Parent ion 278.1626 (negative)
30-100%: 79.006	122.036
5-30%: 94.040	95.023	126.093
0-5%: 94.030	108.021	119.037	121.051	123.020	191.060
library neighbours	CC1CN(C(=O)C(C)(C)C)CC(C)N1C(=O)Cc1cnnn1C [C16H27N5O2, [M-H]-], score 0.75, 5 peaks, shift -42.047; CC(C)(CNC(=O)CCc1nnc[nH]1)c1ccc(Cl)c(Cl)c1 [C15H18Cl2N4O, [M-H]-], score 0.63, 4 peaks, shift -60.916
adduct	[M-H]-
formula	C13H21N5O2
precursor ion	C13H20N5O2-
fragments	126.093 C7H12NO-; 123.020 C5H3N2O2-; 122.036 C5H4N3O-; 119.037 C5H3N4-; 108.021 C4H2N3O-; 95.023 C4H3N2O-; 94.040 C4H4N3-; 79.006 C4HNO-
smiles	CC(C)CC1C(=O)NCCN1C(=O)Cc1cnnn1C
name	4-[2-(1-methyl-1H-1,2,3-triazol-5-yl)acetyl]-3-(2-methylpropyl)piperazin-2-one
instrument	Bruker timsTOF Pro 2
collision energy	60 eV
ccs	170.7
